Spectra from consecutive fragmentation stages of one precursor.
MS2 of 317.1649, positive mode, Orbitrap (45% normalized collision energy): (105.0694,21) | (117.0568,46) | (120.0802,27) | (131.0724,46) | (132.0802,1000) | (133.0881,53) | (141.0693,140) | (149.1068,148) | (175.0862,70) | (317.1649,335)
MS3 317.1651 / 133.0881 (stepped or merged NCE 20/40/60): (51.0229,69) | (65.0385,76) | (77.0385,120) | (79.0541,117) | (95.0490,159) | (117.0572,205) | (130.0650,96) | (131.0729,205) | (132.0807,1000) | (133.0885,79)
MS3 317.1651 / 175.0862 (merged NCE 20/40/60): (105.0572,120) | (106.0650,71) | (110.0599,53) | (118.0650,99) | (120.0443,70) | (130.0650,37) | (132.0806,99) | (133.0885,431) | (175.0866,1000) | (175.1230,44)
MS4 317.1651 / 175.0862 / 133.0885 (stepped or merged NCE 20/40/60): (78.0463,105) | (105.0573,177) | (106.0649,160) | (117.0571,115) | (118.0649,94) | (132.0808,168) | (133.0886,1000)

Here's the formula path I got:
C21H21N2O+, minus C12H10NO gives C9H11N+
C21H21N2O+, minus C11H10 gives C10H11N2O+, minus CNO gives C9H11N+
- What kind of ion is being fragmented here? [M+H]+
- Give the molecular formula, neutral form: C21H20N2O
- Proposed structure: C1CC1c1ccc(CNC(=O)Cc2cccc3ccccc23)cn1
